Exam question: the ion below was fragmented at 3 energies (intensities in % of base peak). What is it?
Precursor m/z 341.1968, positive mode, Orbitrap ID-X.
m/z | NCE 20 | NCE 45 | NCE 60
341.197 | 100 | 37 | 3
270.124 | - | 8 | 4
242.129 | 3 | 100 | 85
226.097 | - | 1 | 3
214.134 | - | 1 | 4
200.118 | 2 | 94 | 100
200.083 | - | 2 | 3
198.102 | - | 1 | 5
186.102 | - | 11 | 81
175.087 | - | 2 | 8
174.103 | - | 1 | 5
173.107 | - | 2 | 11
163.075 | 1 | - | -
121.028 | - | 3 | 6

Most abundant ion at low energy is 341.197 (C19H25N4O2+); at high energy it is 200.118 (C12H14N3+).
- Which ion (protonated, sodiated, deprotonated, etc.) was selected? [M+H]+
- Peak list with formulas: 242.129 C14H16N3O+, 200.118 C12H14N3+, 186.102 C11H12N3+
- Predicted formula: C19H24N4O2
- What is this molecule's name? 2,4-dimethyl-7-[2-(pyrrolidine-1-carbonyl)morpholin-4-yl]-1,8-naphthyridine
- Identify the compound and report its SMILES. Cc1cc(C)c2ccc(N3CCOC(C(=O)N4CCCC4)C3)nc2n1
